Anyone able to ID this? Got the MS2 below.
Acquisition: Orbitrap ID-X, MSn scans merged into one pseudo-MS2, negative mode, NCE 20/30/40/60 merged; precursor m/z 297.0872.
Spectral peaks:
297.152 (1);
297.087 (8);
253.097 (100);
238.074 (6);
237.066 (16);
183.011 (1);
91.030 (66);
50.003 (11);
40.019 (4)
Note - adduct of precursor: [M-H]-. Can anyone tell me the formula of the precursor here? C16H13N2O4-. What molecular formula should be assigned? C16H14N2O4. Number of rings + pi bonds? 11. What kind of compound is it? Organoheterocyclic compounds > Benzopyrans > 1-benzopyrans. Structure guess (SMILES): CC(C)c1ccc2oc3nc(N)c(C(=O)O)cc3c(=O)c2c1. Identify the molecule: amlexanox.
